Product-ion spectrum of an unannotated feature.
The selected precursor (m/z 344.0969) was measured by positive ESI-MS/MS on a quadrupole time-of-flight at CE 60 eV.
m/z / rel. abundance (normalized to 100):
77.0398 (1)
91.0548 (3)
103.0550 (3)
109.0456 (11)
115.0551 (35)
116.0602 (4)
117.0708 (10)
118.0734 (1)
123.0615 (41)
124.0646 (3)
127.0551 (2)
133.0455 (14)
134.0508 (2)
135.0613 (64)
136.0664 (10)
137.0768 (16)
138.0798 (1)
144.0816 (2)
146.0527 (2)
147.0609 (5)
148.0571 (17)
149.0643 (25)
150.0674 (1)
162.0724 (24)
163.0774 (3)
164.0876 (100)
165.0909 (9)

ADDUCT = [M+H]+
NEUTRAL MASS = 343.0888
PRECURSOR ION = C18H16ClFN3O+
FRAGMENTS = 164.0876 C10H11FN+; 135.0613 C9H8F+; 123.0615 C8H8F+
DIAGNOSTIC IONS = 109.0456 = fluorobenzyl
FORMULA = C18H15ClFN3O
RDBE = 12
GROUPS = tertiary amine, benzene ring, aryl fluoride, aryl chloride
SMILES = Fc1ccc2c(c1)CN(Cc1nc(-c3cccc(Cl)c3)no1)CC2
